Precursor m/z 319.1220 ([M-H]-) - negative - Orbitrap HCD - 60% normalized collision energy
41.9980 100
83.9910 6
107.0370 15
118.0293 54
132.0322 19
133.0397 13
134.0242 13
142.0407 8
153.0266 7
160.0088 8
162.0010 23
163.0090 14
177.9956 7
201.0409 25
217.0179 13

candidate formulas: C17H21ClN2O2 (+0.4 ppm), C12H18F2N4O4 (-1.0 ppm), C11H16N10S (+4.0 ppm), C15H25FO2S2 (+4.0 ppm), C15H20N4O2S (-4.4 ppm); 24 CHNOPSFCl formulas within 5 ppm
formula: C15H20N4O2S
diagnostic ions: 41.9980 = cyanate
smiles: CCCSc1n[nH]c(=O)nc1Nc1ccccc1OC(C)C
